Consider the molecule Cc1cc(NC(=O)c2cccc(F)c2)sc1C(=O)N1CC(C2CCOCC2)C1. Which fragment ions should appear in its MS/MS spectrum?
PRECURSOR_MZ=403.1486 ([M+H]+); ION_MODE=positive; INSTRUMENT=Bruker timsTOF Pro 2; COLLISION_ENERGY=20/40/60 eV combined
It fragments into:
"mass","abundance %"
"95.0298","13"
"123.0249","60"
"168.1028","2"
"262.0344","60"
"403.1504","100"
